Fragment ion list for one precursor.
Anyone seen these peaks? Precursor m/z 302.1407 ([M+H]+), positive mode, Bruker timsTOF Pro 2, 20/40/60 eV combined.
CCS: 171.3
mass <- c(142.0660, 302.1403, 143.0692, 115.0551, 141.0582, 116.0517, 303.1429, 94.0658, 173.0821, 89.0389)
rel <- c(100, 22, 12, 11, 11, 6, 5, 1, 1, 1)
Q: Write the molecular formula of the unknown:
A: C18H15N5
Q: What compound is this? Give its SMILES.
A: c1cc(NCc2cccc3cccnc23)cc(-c2nnc[nH]2)c1
